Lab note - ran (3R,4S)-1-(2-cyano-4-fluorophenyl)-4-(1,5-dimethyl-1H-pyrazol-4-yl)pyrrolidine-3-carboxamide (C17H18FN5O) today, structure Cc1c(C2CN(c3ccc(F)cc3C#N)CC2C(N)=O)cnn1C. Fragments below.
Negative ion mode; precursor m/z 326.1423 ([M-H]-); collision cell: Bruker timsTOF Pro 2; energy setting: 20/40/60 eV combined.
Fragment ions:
S (>30%): 178.0984 [C9H12N3O-]
M (5-30%): 135.0360 [C7H4FN2-], 326.1441 [C17H17FN5O-], 135.0910, 119.0609 [C7H7N2-]
W (<5%): 147.0577 [C8H7N2O-], 161.0731 [C9H9N2O-], 255.1042 [C14H12FN4-], 161.0525 [C9H6FN2-]
Ion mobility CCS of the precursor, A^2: 180.4
